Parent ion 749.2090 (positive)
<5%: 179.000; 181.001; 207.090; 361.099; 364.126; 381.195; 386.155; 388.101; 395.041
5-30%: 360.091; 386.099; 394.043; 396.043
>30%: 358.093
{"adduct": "[2M+Na]+", "formula": "C16H18ClN5O3", "groups": "carboxylic acid; amide; benzene ring; piperidine; aryl chloride", "smiles": "O=C(O)CCC1CCCCN1C(=O)c1ccc(-n2cnnn2)cc1Cl", "instrument": "Bruker timsTOF Pro 2", "collision_energy": "40 eV", "ccs": "262.7"}
